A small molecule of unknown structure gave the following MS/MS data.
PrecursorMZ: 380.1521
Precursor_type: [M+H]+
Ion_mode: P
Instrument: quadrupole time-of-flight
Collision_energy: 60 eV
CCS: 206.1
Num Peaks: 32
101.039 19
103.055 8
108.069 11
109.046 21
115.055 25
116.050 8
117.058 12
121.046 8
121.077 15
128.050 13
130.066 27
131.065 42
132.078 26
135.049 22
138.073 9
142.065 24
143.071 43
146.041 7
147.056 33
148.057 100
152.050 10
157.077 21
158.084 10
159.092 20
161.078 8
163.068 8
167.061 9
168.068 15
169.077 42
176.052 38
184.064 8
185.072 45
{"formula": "C20H18FN5O2", "rdbe": "14", "smiles": "Cc1cc(F)ccc1-n1cc(C(=O)Nc2ccc3c(c2)CCCC(=O)N3)nn1"}
